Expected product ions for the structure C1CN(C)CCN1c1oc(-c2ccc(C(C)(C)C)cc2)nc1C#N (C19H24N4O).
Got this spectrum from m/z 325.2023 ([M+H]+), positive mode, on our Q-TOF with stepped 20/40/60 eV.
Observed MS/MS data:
strong (>30%): 197.108 325.203
medium (5-30%): 99.092 167.061 182.085 225.103
weak (<5%): 98.084 105.070 115.055 128.063 129.070 130.078 145.102 161.098 166.098
CCS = 195.2
